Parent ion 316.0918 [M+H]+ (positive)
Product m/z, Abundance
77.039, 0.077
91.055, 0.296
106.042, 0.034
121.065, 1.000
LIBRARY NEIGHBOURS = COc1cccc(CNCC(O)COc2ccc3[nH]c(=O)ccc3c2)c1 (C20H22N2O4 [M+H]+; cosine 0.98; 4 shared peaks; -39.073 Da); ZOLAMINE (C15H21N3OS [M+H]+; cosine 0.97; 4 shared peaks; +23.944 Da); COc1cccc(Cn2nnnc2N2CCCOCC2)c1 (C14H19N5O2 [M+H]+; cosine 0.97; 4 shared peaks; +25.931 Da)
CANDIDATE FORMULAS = C11H17F3NO4P (-0.7 ppm), C16H14FN3OS (+1.1 ppm), C10H19ClFN3O3S (+8.1 ppm); 55 CHNOPSFCl formulas within 10 ppm
FORMULA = C16H14FN3OS
GROUPS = methoxy, thioether, benzene ring, aryl fluoride
SMILES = COc1cccc(CSc2nnc(-c3ccccc3F)[nH]2)c1
INSTRUMENT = Bruker timsTOF Pro 2
COLLISION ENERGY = 40 eV
CCS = 169.0
